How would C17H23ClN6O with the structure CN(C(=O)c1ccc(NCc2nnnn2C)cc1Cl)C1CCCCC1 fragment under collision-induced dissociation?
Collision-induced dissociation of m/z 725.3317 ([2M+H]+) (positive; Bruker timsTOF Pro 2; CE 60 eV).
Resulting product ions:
m/z 197.0482 [0.41] "C9H10ClN2O+" / 250.0494 [0.10] "C10H9ClN5O+" / 279.1263 [1.00] "C15H20ClN2O+" / 281.0915 [0.11] "C11H14ClN6O+" / 306.1376 [0.06] / 363.1699 [0.23] "C17H24ClN6O+"
